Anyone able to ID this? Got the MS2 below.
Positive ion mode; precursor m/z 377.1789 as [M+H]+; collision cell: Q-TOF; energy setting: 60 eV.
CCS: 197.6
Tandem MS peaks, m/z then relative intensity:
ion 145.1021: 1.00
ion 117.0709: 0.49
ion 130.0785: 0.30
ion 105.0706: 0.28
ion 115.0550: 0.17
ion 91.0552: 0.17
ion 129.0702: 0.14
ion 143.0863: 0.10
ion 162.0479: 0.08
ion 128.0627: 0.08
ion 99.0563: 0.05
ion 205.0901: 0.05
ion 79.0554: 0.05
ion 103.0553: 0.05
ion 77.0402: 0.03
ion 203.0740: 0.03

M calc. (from [M+H]+): 377.1789 - 1.0073 = 376.1716 Da
Accurate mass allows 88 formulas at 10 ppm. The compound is C19H22F2N4O2 (+1.4 ppm, 10 rings plus double bonds).
MS2 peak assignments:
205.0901 C7H11F2N4O+, loss of C12H12O
162.0479 C5H6F2N3O+, loss of C14H17NO
130.0785 C5H9FN3+, loss of C14H14FNO2
129.0702 C10H9+, loss of C9H14F2N4O2
Verdict: O=C(Cc1ccc2c(c1)CCCC2)N1CCn2c(nn(CC(F)F)c2=O)C1 (formula C19H22F2N4O2).
